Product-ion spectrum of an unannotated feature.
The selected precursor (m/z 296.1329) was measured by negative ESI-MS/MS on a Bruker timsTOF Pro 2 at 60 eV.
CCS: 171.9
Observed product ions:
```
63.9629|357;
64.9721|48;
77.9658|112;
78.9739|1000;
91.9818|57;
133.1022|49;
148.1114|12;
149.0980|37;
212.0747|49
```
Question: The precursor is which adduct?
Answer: [M-H]-
Question: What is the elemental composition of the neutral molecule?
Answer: C15H23NO3S
Question: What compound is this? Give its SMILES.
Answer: Cc1cc(C)c(C)c(S(=O)(=O)NCC(O)C2CC2)c1C
